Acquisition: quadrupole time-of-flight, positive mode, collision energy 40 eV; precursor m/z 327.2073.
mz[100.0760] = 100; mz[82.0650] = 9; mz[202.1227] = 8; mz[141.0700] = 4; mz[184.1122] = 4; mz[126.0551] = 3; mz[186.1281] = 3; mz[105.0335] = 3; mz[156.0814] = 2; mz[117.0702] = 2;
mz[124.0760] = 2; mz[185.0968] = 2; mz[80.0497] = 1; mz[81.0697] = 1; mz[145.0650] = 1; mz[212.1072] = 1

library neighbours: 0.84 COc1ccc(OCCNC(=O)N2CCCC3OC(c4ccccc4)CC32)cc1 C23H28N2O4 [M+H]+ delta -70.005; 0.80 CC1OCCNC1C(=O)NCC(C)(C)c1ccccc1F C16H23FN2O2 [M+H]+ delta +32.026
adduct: [M+H]+
candidate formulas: C20H26N2O2 (+1.8 ppm), C15H27ClN6 (+4.4 ppm), C12H31ClN6S (-5.9 ppm), C15H32FO4P (-6.7 ppm), C16H32ClFO3 (-7.3 ppm); 26 CHNOPSFCl formulas within 10 ppm
formula: C20H26N2O2
smiles: O=C(NCC1=CCCC1)N1CCCC2OC(c3ccccc3)CC21
